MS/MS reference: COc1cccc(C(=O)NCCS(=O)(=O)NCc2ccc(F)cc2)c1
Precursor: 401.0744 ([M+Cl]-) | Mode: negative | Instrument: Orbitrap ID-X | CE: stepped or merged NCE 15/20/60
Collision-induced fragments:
401.0748 (rel. 4)
365.0976 (rel. 100) C17H18FN2O4S-
242.0488 (rel. 9) C10H12NO4S-
188.0186 (rel. 12) C7H7FNO2S-
170.0080 (rel. 3) C7H5FNOS-
150.0560 (rel. 32) C8H8NO2-
94.9804 (rel. 4)
78.9857 (rel. 8) CH3O2S-
64.9700 (rel. 37) HO2S-
63.9622 (rel. 21) O2S-
41.9983 (rel. 5) CNO-
